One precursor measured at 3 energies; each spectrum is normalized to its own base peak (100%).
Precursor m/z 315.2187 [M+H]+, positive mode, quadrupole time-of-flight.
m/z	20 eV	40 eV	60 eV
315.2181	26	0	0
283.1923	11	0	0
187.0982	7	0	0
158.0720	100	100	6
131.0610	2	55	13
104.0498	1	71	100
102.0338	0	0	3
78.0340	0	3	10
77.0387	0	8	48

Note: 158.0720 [C9H8N3+] is the top peak at low CE, replaced by 104.0498 [C7H6N+] once the energy is high.
Write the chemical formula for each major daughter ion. 283.1923 C17H23N4+, 158.0720 C9H8N3+, 104.0498 C7H6N+, 77.0387 C6H5+
Assigned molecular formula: C18H26N4O
SMILES: COC(CNCc1ccc(-n2cncn2)cc1)C1CCCCC1
